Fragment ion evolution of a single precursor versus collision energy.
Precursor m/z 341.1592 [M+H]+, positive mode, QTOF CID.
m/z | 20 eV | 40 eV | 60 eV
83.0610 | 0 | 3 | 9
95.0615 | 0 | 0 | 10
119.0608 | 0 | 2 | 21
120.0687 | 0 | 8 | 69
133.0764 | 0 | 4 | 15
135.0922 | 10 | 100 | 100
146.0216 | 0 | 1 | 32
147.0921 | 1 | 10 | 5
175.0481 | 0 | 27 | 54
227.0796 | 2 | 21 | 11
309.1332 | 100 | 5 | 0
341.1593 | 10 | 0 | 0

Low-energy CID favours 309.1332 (C15H16F3N4+), whereas high-energy CID favours 135.0922 (C8H11N2+).
Formula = C16H19F3N4O
Name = 2-[4-methoxy-4-(1-methyl-1H-imidazol-2-yl)piperidin-1-yl]-5-(trifluoromethyl)pyridine
Smiles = COC1(c2nccn2C)CCN(c2ccc(C(F)(F)F)cn2)CC1
